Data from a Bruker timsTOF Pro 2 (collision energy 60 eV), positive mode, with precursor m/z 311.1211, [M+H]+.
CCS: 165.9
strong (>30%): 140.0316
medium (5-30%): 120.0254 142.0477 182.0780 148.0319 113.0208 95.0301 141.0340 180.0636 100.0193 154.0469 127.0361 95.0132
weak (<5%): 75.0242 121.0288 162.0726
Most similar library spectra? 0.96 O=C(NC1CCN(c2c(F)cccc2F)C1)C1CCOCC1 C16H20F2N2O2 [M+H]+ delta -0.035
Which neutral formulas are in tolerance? C8H16F2N8OS (+0.8 ppm), C15H16F2N2O3 (+3.0 ppm), C11H20F5O2P (+5.5 ppm); 45 CHNOPSFCl formulas within 10 ppm
From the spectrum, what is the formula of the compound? C15H16F2N2O3
Groups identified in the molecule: carboxylic acid; amide; aniline nitrogen; benzene ring; pyrrolidine; aryl fluoride
In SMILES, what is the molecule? O=C(O)C1(C(=O)NC2CCN(c3c(F)cccc3F)C2)CC1
